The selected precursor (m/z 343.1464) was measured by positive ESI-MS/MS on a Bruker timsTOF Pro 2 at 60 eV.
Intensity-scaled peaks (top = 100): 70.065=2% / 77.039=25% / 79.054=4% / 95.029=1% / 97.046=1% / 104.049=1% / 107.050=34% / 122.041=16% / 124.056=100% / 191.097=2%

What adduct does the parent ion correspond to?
[M+H]+
What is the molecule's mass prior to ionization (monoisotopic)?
342.1380
Loss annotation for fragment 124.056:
C12H13NO3
Suggest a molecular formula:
C19H19FN2O3
Give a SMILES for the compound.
CN(C(=O)Cc1cccc(O)c1)C1CCN(c2ccccc2F)C1=O
